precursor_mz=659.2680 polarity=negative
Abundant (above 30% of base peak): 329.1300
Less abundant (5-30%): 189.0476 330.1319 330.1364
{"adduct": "[2M-H]-", "neutral_mass": "330.1380", "formula": "C18H19FN2O3", "precursor_ion": "C36H37F2N4O6-", "instrument": "Bruker timsTOF Pro 2", "collision_energy": "40 eV", "ccs": "245.3"}
